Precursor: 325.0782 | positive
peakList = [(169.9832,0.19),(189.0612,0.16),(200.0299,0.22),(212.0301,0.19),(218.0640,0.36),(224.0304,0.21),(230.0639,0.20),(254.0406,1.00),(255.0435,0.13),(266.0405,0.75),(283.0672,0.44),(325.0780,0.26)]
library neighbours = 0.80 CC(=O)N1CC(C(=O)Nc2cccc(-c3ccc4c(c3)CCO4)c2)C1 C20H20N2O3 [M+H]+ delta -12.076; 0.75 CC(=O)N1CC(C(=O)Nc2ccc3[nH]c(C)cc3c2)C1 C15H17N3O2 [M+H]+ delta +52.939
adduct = [M+H]+
candidate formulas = C15H17ClN2O2S (+3.1 ppm), C17H15ClF2O2 (-6.0 ppm), C11H13N6O4P (-8.2 ppm), C20H17ClS (-9.3 ppm); 95 CHNOPSFCl formulas within 10 ppm
formula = C15H17ClN2O2S
fragments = 283.0672 C13H16ClN2OS+; 266.0405 C13H13ClNOS+; 254.0406 C12H13ClNOS+
groups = amide; thioether; benzene ring; aryl chloride
smiles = CC(=O)N1CC(C(=O)N2CCCSc3ccc(Cl)cc32)C1
instrument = Bruker timsTOF Pro 2
collision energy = stepped 20/40/60 eV
ccs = 178.7
